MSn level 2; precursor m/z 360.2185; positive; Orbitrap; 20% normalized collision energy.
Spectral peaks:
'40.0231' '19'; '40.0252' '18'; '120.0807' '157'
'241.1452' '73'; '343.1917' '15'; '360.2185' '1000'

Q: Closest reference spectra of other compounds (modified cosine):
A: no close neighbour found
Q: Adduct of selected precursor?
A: [M+H]+
Q: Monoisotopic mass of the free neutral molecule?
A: 359.2110
Q: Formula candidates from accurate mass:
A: C22H25N5 (+0.6 ppm), C14H26F5N5 (+1.1 ppm), C18H30FNO5 (+1.2 ppm), C16H32F3NO2S (+1.8 ppm), C11H28ClF2N9 (-3.3 ppm); 16 CHNOPSFCl formulas within 5 ppm
Q: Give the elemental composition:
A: C22H25N5
Q: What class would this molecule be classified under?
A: Organoheterocyclic compounds > Quinolines and derivatives > Imidazoquinolines
Q: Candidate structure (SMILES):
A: NCc1ccc(Cn2c(CCCC)nc3c(N)nc4ccccc4c32)cc1
Q: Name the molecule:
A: TLR7/8 agonist 1
